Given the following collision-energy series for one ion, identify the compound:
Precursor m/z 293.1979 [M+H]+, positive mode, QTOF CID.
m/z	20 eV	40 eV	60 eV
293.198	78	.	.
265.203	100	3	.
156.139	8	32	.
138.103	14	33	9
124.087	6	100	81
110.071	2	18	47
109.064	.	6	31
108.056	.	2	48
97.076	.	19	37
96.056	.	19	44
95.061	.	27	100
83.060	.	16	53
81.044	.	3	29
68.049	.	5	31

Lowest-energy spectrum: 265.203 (C14H25N4O+) on top. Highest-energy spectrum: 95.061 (C5H7N2+) on top.
Fragments	265.203 C14H25N4O+, 156.139 C9H18NO+, 138.103 C7H12N3+, 124.087 C6H10N3+, 110.071 C5H8N3+, 108.056 C5H6N3+, 97.076 C5H9N2+, 96.056 C4H6N3+
Formula	C15H24N4O2
Name	4-[(5,5-dimethyloxolan-2-yl)methyl]-1-(1-methyl-1H-pyrazol-4-yl)piperazin-2-one
Smiles	Cn1cc(N2CCN(CC3CCC(C)(C)O3)CC2=O)cn1
